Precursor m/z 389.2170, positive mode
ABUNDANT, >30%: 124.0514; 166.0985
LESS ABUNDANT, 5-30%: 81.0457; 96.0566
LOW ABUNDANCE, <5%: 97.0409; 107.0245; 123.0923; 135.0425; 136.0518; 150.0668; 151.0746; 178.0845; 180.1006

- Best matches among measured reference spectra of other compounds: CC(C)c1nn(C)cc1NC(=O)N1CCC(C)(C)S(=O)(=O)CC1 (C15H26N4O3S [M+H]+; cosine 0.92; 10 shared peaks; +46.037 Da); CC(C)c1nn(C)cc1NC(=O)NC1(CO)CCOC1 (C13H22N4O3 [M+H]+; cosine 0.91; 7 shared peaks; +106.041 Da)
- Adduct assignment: [M+H]+
- Molecular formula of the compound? C18H27F3N4O2
- Structure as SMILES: CC(C)c1nn(C)cc1NC(=O)N1CCC(C(F)(F)F)C2(CCOCC2)C1
- Instrument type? Bruker timsTOF Pro 2
- CE: 60 eV
- CCS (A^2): 191.3
